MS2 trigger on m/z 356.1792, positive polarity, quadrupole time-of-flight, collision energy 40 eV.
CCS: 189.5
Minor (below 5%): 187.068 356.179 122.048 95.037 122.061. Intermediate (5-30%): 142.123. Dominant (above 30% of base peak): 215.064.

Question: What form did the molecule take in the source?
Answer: [M+H]+
Question: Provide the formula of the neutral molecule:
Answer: C17H23F2N3O3
Question: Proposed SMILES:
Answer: N(Cc1ccncc1OCC(F)F)C(=O)N1CCOC(C)(C2CC2)C1
